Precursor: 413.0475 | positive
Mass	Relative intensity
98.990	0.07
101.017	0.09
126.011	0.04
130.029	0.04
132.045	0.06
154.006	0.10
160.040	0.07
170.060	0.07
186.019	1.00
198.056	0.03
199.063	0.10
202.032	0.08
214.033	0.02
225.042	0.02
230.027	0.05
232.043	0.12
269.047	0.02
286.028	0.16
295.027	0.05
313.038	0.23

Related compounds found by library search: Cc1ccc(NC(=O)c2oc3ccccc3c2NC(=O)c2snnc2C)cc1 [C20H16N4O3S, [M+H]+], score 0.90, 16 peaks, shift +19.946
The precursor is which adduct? [M+H]+
Which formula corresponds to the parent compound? C19H13ClN4O3S
Fragment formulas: 313.038 C16H10ClN2O3+; 286.028 C13H8N3O3S+; 186.019 C10H4NO3+
Ring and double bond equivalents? 15
Best-matching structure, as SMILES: Cc1nnsc1C(=O)Nc1c(C(=O)Nc2cccc(Cl)c2)oc2ccccc12
Which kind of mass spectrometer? Bruker timsTOF Pro 2
CE: 40 eV
CCS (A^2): 202.3
